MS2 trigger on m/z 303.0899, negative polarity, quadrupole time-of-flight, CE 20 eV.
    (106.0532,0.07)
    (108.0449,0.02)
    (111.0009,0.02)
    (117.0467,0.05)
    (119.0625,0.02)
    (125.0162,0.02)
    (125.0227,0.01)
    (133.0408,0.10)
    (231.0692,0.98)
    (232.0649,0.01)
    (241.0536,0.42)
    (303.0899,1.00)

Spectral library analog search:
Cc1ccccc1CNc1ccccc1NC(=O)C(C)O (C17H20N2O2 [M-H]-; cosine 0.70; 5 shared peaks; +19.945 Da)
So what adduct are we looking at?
[M-H]-
Formulas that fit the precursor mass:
C14H21FO2S2 (+1.6 ppm), C16H17ClN2O2 (-2.2 ppm), C10H22Cl2N2O4 (+5.0 ppm), C15H22Cl2O2 (-8.3 ppm), C10H9FN10O (+8.9 ppm); 53 CHNOPSFCl formulas within 10 ppm
Assigned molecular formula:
C16H17ClN2O2
Determine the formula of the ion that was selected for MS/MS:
C16H16ClN2O2-
Major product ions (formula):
241.0536 C14H10ClN2-, 231.0692 C13H12ClN2-, 133.0408 C7H5N2O-
What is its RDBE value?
9
Any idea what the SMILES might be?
CC(O)C(=O)Nc1ccccc1NCc1ccc(Cl)cc1
